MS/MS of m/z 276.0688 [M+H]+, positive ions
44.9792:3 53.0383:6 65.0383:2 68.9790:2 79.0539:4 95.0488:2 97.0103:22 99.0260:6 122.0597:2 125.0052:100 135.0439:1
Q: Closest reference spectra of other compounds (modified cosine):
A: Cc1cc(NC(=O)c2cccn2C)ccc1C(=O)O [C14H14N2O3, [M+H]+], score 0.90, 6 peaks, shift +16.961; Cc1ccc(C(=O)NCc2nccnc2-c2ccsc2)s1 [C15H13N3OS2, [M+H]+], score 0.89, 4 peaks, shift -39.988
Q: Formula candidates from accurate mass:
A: C14H13NO3S (-0.3 ppm), C12H7F2N5O (-1.2 ppm), C9H14ClN5OS (+2.8 ppm); 19 CHNOPSFCl formulas within 5 ppm
Q: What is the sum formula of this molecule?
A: C14H13NO3S
Q: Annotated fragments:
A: 125.0052 C6H5OS+; 99.0260 C5H7S+; 97.0103 C5H5S+
Q: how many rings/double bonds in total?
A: 9
Q: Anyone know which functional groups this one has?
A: carboxylic acid; amide; benzene ring; thiophene
Q: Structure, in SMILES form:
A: Cc1cc(NC(=O)c2cscc2C)ccc1C(=O)O
Q: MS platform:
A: Orbitrap ID-X
Q: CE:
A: 60% (normalized)
